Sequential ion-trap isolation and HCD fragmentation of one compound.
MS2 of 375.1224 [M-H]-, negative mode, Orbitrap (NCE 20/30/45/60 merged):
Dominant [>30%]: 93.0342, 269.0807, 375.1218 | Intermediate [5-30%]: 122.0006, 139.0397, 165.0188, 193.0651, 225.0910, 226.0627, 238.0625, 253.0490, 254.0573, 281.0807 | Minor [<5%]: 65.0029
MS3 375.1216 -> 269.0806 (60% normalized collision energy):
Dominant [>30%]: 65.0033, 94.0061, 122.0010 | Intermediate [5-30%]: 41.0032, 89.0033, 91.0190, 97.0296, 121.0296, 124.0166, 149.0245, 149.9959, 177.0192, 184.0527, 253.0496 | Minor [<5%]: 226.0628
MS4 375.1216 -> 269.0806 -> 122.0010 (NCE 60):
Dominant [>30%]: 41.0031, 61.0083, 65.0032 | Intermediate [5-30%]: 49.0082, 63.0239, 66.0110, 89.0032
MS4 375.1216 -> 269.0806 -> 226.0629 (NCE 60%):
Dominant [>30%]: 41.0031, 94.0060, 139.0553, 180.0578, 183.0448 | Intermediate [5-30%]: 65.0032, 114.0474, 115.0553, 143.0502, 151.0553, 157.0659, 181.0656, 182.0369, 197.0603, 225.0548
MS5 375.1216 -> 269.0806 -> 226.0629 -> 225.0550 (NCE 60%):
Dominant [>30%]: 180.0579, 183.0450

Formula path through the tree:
C23H19O5- -(C7H6O)-> C16H13O4- -(C2H3O)-> C14H10O3- -(H)-> C14H9O3-
formula	C23H20O5
smiles	COc1cc(O)c(Cc2ccccc2O)c(O)c1C(=O)C=Cc1ccccc1
